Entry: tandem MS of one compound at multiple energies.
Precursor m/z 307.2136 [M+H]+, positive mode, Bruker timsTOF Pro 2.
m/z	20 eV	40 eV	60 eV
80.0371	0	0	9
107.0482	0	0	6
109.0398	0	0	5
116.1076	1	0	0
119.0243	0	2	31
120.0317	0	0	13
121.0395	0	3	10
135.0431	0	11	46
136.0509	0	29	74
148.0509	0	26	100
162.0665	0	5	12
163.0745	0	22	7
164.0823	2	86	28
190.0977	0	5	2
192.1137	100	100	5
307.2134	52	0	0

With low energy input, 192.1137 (C10H14N3O+) is the prominent product ion; with high energy input, 148.0509 (C7H6N3O+) is.
Q: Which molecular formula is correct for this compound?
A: C16H26N4O2
Q: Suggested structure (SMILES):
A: CCN(CC)c1ccc(NC(=O)N2CC(C)OC(C)C2)cn1
